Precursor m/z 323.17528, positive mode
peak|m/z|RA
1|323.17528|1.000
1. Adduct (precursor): [M+H]+
2. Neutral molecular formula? C20H22N2O2
3. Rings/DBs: 11
4. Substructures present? benzene ring, imidazole
5. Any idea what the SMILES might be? Cc1ccccc1OCCn1c(C2CCCO2)nc2ccccc21
6. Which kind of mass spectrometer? Orbitrap ID-X
7. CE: NCE 20
